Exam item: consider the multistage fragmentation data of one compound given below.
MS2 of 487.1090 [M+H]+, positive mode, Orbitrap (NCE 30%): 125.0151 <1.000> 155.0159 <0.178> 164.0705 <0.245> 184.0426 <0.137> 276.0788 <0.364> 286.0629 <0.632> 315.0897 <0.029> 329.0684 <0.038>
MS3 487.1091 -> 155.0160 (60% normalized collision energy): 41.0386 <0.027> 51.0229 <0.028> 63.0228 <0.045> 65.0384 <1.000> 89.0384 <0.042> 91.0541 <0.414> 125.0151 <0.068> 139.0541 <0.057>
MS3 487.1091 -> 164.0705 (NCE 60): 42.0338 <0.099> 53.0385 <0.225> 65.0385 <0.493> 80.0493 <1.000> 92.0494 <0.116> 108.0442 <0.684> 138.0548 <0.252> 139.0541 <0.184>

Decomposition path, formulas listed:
C24H24ClN2O5S+ -(C17H17ClN2O3)-> C7H7O2S+
C24H24ClN2O5S+ -(C15H14ClNO3S)-> C9H10NO2+
1. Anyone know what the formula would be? C24H23ClN2O5S
2. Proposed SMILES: Cc1ccc(S(=O)(=O)N(CC(=O)Nc2ccc3c(c2)OCCO3)Cc2ccc(Cl)cc2)cc1
